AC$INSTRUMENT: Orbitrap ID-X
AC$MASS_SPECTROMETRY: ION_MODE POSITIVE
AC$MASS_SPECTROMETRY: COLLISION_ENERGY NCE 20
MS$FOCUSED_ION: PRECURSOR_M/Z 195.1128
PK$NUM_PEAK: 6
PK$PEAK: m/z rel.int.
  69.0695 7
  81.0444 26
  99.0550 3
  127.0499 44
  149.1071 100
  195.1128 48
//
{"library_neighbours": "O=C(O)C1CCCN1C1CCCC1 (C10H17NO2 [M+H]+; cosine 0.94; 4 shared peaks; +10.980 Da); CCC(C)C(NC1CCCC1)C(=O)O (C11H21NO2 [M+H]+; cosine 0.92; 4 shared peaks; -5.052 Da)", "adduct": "[M+H]+", "formula": "C10H14N2O2", "smiles": "O=C(O)Cc1ccn(C2CCCC2)n1"}
